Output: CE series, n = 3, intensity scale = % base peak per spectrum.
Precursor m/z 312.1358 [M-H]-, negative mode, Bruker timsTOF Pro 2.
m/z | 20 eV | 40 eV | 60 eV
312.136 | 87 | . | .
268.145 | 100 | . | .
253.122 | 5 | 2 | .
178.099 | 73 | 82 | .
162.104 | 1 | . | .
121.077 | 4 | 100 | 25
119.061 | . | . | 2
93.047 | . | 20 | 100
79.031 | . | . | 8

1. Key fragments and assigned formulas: 268.145 C16H18N3O-; 178.099 C9H12N3O-; 121.077 C7H9N2-
2. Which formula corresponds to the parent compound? C17H19N3O3
3. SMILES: CC(C)c1ncncc1C(=O)N(C)Cc1ccc(C(=O)O)cc1
